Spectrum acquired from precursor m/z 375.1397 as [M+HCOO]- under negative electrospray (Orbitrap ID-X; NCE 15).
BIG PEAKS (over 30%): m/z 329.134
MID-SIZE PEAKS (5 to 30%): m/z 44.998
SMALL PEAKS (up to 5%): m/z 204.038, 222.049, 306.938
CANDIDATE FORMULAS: C13H17F3N6O (-0.3 ppm), C9H23ClN6O5 (-1.1 ppm), C9H24FN6O2PS (+3.6 ppm), C12H21F3N2O5 (+3.8 ppm); 28 CHNOPSFCl formulas within 5 ppm
FORMULA: C13H17F3N6O
GROUPS: urea; pyrazole; trifluoromethyl
SMILES: CCc1nn(C)cc1NC(=O)NCc1cc(C(F)(F)F)nn1C
